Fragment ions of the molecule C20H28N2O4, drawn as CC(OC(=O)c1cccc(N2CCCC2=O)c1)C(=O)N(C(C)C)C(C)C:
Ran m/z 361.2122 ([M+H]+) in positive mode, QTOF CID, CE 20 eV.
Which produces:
361.2123	5	C20H29N2O4+
319.1659	5	C17H23N2O4+
260.0920	17	C14H14NO4+
188.0714	100	C11H10NO2+
100.1123	7	C6H14N+
CCS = 191.4
